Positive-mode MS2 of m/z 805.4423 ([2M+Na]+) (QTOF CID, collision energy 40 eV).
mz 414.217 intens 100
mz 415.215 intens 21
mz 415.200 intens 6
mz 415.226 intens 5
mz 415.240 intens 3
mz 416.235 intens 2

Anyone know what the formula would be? C24H29N3O2.
